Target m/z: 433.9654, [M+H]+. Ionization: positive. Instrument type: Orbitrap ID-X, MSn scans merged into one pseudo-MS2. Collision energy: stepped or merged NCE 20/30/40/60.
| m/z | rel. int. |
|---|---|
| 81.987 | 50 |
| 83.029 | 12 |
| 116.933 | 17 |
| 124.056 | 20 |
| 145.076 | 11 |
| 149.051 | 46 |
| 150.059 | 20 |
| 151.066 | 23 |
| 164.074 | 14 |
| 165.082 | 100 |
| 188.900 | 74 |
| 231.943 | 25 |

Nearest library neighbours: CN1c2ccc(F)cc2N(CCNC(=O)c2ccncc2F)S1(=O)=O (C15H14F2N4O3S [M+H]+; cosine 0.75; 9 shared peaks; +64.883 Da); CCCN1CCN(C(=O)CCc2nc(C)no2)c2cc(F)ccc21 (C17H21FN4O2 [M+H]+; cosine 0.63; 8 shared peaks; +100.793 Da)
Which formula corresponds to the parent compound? C14H13BrFN3O3S2
Which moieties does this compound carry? amide; aniline nitrogen; sulfonamide; benzene ring; thiophene; aryl fluoride; aryl bromide
Molecular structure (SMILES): c1sc(C(=O)NCCN2c3cc(F)ccc3N(C)S2(=O)=O)cc1Br
